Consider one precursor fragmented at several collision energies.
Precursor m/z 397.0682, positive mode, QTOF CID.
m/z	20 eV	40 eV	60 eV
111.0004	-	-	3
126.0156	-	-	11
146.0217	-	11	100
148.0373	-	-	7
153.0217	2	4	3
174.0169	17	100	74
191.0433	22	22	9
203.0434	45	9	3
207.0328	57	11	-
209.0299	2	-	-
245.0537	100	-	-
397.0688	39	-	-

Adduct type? [M+H]+. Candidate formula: C17H12ClF3N4O2. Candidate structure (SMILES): O=C(NCCc1nc(-c2ccc(Cl)cc2)no1)c1cncc(C(F)(F)F)c1.
